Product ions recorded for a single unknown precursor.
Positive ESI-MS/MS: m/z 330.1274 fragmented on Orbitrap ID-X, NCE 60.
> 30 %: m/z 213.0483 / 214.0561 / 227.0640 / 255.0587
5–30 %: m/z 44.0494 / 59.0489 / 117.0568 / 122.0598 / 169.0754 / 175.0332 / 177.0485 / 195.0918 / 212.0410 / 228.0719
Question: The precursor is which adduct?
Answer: [M+H]+
Question: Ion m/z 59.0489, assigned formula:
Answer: C3H7O+
Question: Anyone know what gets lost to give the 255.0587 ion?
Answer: C3H9NO
Question: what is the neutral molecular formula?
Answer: C17H19N3O2S
Question: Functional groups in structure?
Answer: amide, methoxy, benzene ring, imidazole, thiazole
Question: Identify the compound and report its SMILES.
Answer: COCCNC(=O)CCc1csc2nc(-c3ccccc3)cn12
